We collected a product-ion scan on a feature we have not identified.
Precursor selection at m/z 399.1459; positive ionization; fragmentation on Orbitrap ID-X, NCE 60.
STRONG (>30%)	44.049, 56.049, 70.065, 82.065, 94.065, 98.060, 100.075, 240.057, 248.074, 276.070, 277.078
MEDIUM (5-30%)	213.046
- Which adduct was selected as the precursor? [M+H]+
- Calc. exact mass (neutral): 398.1390
- Formula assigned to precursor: C20H20FN4O4+
- Annotate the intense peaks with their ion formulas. 277.078 C17H10FN2O+, 240.057 C13H7FN3O+, 98.060 C5H8NO+, 82.065 C5H8N+, 56.049 C3H6N+
- Formula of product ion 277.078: C17H10FN2O+
- Interpret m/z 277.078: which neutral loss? C3H10N2O3
- Class-specific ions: 70.065 = pyrrolinium (proline/pyrrolidine immonium)
- Neutral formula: C20H19FN4O4
- Degrees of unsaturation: 13
- What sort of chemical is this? Organoheterocyclic compounds > Quinolines and derivatives > Quinoline carboxylic acids
- Moieties: carboxylic acid; secondary amine; aniline nitrogen; nitrile; benzene ring; pyridine; morpholine
- Which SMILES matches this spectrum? N#Cc1c(N2CC3NCCOC3C2)c(F)cc2c(=O)c(C(=O)O)cn(C3CC3)c12
- Name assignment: Finafloxacin
